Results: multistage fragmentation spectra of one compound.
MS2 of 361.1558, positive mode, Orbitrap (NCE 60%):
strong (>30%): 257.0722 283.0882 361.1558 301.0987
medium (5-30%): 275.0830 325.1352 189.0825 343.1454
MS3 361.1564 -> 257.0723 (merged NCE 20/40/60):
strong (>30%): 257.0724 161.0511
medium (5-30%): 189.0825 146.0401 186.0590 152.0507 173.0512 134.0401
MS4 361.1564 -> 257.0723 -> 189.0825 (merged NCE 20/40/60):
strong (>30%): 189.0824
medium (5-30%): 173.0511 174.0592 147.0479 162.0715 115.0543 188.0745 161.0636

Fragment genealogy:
C19H22FN2O4+ -(C5H12O2)-> C14H10FN2O2+
{"adduct": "[M+H]+", "formula": "C19H21FN2O4", "class": "Quinoline carboxylic acids", "name": "nadifloxacin", "smiles": "O=C(O)c1cn2c3c(c(N4CCC(O)CC4)c(F)cc3c1=O)CCC2C"}
